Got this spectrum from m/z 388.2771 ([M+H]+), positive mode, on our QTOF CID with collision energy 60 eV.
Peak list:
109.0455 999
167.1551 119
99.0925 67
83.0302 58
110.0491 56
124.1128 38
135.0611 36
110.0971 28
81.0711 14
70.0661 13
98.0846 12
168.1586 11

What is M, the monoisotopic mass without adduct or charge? 387.2686. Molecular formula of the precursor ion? C23H35FN3O+. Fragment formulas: 167.1551 C10H19N2+; 135.0611 C9H8F+; 124.1128 C8H14N+; 109.0455 C7H6F+; 99.0925 C5H11N2+. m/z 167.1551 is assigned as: C10H19N2+. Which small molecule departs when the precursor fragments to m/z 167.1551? C13H16FNO. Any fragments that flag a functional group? 109.0455 = fluorobenzyl. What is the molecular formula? C23H34FN3O. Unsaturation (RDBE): 8. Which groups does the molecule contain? amide, tertiary amine, benzene ring, piperazine, aryl fluoride. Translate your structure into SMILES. C1CN(C2CCCC2)CCN1CC(=O)NC(c1ccc(F)cc1)C1CCCC1.
